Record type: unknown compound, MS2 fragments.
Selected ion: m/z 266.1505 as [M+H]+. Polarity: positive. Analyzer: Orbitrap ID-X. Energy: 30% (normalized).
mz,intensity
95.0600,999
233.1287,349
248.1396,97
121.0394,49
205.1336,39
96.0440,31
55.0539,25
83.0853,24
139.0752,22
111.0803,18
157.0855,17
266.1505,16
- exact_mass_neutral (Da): 265.1426
- Which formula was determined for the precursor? C13H20N3O3+
- Can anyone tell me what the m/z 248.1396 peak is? C13H18N3O2+
- What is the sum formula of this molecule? C13H19N3O3
- Calc. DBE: 6
- Classification: Organoheterocyclic compounds / Pyridines and derivatives
- What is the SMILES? O=C(CCCCCCC(=O)Nc1cccnc1)NO
- Title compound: pyroxamide
